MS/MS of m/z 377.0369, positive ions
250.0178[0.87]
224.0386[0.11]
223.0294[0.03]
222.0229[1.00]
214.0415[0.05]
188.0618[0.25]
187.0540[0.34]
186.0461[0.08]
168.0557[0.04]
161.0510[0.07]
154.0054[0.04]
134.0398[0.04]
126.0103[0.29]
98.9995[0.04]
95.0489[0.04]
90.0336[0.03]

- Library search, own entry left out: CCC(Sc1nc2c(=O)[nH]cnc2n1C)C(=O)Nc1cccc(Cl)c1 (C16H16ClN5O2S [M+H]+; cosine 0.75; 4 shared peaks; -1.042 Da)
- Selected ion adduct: [M+H]+
- Candidate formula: C17H11Cl2FN4O
- Major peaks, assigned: 250.0178 C11H6ClFN3O+; 222.0229 C10H6ClFN3+; 126.0103 C6H5ClN+
- Propose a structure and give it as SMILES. O=C(Nc1ccccc1Cl)c1ccc(Nc2nc(Cl)ncc2F)cc1
- Instrument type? Orbitrap ID-X
- Which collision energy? 60% (normalized)
